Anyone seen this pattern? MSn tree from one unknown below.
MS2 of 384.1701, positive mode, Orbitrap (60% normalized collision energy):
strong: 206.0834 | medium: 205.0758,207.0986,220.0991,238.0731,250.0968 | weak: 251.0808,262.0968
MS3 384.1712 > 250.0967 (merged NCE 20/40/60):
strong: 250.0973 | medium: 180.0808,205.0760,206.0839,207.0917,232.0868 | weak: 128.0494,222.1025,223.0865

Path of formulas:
C24H22N3O2+ -(C9H10O)-> C15H12N3O+
Q: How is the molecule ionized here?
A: [M+H]+
Q: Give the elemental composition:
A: C24H21N3O2
Q: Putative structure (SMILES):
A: O=C(NC(CO)Cc1ccccc1)c1cc(-c2ccncc2)nc2ccccc12
